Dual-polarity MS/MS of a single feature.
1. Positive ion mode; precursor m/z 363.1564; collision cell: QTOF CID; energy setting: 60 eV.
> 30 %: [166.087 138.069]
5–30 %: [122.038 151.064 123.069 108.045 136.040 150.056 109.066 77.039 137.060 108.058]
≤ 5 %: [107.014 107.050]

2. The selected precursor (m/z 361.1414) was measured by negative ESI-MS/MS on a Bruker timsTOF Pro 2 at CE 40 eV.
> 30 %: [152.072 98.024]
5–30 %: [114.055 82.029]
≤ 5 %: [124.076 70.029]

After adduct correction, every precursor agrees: 362.1491 from 363.1564 as [M+H]+, 362.1487 from 361.1414 as [M-H]-.
Formula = C18H22N2O6
Fragments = from the [M+H]+ precursor, 166.087 C9H12NO2+, 151.064 C8H9NO2+, 138.069 C8H10O2+, 123.069 C7H9NO+, 122.038 C7H6O2+
Smiles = COc1cc(OC)cc(N2CC(C(=O)N3CCC(C(=O)O)C3)CC2=O)c1
